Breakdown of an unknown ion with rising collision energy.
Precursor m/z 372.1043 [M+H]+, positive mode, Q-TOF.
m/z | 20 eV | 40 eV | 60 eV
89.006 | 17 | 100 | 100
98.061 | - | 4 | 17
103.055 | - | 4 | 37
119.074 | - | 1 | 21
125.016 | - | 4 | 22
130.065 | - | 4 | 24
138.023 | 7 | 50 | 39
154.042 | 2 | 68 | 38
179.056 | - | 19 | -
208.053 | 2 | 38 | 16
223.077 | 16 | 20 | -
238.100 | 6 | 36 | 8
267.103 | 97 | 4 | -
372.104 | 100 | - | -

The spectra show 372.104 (C17H23ClNO4S+) as the strongest signal at low energy, with 89.006 (C3H5OS+) taking its place at high energy.
{"formula": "C17H22ClNO4S", "smiles": "CC(C)(C(=O)N1CCOC(c2cccc(Cl)c2)C1)S(=O)(=O)C1CC1"}
